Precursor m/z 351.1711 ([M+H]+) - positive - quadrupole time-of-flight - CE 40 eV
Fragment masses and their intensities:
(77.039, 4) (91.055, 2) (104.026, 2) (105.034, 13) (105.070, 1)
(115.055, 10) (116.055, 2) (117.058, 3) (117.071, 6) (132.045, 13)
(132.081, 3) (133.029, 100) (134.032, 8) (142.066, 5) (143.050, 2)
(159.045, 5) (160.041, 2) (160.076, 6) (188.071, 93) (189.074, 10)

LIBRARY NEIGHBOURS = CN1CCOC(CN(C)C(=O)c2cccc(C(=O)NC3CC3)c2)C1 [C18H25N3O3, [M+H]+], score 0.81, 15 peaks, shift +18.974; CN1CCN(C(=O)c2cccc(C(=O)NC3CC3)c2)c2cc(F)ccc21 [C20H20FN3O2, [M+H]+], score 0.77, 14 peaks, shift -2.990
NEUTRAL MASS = 350.1630
CANDIDATE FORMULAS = C9H25F2N6O4P (-1.4 ppm), C21H22N2O3 (+2.2 ppm), C19H19FN6 (-4.9 ppm), C18H26N2O3S (-7.4 ppm); 55 CHNOPSFCl formulas within 10 ppm
FORMULA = C21H22N2O3
FRAGMENTS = 188.071 C11H10NO2+, 160.076 C10H10NO+, 159.045 C10H7O2+, 133.029 C8H5O2+, 132.045 C8H6NO+, 117.071 C9H9+, 115.055 C9H7+, 105.034 C7H5O+
DIAGNOSTIC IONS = 105.034 = benzoyl; 77.039 = phenyl
SMILES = COc1cccc2c1CN(C(=O)c1cccc(C(=O)NC3CC3)c1)CC2
